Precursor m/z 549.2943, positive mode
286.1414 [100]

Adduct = [2M+Na]+
Formula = C15H21NO3
Rdbe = 6
Instrument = Bruker timsTOF Pro 2
Collision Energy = stepped 20/40/60 eV
Ccs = 236.2
